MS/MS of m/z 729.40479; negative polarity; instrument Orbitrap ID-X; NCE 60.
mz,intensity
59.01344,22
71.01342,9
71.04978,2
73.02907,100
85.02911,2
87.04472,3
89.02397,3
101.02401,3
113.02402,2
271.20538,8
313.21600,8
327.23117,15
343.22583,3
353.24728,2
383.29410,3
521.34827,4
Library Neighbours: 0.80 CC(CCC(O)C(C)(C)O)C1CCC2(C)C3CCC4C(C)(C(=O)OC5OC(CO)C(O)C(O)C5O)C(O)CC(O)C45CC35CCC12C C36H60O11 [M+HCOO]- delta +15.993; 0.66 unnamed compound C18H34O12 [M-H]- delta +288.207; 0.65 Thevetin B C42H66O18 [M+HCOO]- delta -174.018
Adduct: [M+HCOO]-
Formula: C36H60O12
Precursor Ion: C37H61O14-
Smiles: CC(CC(O)C(O)C(C)(C)O)C1CCC2(C)C3CCC4C(C)(C(=O)OC5OC(CO)C(O)C(O)C5O)C(O)CC(O)C45CC35CCC12C
